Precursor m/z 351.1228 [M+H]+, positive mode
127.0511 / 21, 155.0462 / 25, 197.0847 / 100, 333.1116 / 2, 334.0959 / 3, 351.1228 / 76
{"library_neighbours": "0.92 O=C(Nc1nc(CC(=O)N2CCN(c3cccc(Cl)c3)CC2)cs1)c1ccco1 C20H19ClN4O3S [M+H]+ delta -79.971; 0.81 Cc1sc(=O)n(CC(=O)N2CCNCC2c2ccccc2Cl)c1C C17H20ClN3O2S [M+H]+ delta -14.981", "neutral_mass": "350.1146", "formula": "C16H19ClN4O3", "neutral_losses": "H3N (ammonia) to 334.0959", "rdbe": "9", "groups": "amide; imide; secondary amine; urea; benzene ring; piperazine; aryl chloride", "smiles": "O=C1CCN(CC(=O)N2CCNCC2c2cccc(Cl)c2)C(=O)N1", "instrument": "Bruker timsTOF Pro 2", "collision_energy": "20 eV", "ccs": "185.3"}
